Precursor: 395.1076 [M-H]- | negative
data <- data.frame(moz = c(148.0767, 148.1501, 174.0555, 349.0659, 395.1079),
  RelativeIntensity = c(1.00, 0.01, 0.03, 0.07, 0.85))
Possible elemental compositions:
C21H20N2O4S (+1.3 ppm), C22H13FN6O (+3.5 ppm), C13H27F2O7PS (-8.7 ppm); 182 CHNOPSFCl formulas within 10 ppm
Which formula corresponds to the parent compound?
C21H20N2O4S
What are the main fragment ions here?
349.0659 C19H13N2O3S-; 148.0767 C9H10NO-
Ring/double-bond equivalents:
13
Annotated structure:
CCOC(=O)c1cc2cc(NC(=O)Cc3ccc(NC(C)=O)cc3)ccc2s1
MS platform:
Bruker timsTOF Pro 2
CE:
20 eV
Collision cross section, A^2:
210.2
